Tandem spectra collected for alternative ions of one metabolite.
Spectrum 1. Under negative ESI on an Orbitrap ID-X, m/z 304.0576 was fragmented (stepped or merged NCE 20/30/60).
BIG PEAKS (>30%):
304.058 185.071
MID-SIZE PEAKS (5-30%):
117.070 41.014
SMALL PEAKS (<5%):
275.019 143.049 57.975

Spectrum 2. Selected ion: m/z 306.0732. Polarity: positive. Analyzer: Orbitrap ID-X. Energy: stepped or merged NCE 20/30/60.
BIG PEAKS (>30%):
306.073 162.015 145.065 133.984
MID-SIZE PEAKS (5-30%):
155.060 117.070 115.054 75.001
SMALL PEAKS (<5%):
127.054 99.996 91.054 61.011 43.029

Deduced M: 305.0649 from 304.0576 as [M-H]-, 305.0659 from 306.0732 as [M+H]+.
1. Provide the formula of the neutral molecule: C14H15N3OS2
2. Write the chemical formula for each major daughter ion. from the [M+H]+ precursor, 162.015 C4H8N3S2+; 145.065 C10H9O+; 133.984 C2H4N3S2+; 117.070 C9H9+; 115.054 C9H7+
3. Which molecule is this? N-[5-(ethylsulfanyl)-1,3,4-thiadiazol-2-yl]-2-phenylcyclopropanecarboxamide
4. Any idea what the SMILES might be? CCSc1nnc(NC(=O)C2CC2c2ccccc2)s1
